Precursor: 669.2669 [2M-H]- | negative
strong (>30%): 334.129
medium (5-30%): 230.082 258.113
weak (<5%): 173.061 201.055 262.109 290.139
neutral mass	335.1369
formula	C17H21NO6
precursor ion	C34H41N2O12-
fragments	334.129 C17H20NO6-; 258.113 C15H16NO3-; 230.082 C13H12NO3-
groups	carboxylic acid; amide; methoxy; benzene ring
smiles	COCCN(CC(=O)O)C(=O)C1CC1c1ccc2c(c1)OCCO2
instrument	Bruker timsTOF Pro 2
collision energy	40 eV
ccs	242.9
